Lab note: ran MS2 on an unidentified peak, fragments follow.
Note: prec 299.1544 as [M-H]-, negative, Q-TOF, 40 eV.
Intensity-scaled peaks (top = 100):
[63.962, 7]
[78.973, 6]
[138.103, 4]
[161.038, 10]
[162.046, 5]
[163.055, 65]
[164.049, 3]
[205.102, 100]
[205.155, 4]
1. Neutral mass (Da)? 300.1620
2. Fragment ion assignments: 205.102 C8H17N2O2S-; 163.055 C5H11N2O2S-; 162.046 C5H10N2O2S-; 161.038 C5H9N2O2S-; 138.103 C7H12N3-; 78.973 HNO2S-; 63.962 O2S-
3. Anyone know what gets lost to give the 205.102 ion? C5H6N2
4. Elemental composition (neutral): C13H24N4O2S
5. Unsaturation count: 4
6. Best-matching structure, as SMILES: CCCS(=O)(=O)NC1CCN(Cc2c[nH]nc2C)CC1
7. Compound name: N-{1-[(3-methyl-1H-pyrazol-4-yl)methyl]piperidin-4-yl}propane-1-sulfonamide
